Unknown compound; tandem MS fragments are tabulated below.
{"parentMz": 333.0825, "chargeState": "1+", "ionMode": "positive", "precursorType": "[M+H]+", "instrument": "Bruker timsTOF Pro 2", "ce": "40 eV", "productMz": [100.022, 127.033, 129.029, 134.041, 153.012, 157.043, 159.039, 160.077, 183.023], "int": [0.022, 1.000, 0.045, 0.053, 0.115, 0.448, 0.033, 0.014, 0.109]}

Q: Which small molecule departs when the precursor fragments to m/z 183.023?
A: C8H7FN2
Q: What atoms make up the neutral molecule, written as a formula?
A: C15H13FN4O2S
Q: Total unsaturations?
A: 11
Q: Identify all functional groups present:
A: nitrile, urea, benzene ring, thiazole, aryl fluoride
Q: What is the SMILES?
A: N#Cc1ccc(F)c(CNC(=O)Nc2nc3c(s2)COCC3)c1
Q: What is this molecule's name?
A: 1-[(5-cyano-2-fluorophenyl)methyl]-3-{4H,6H,7H-pyrano[4,3-d][1,3]thiazol-2-yl}urea
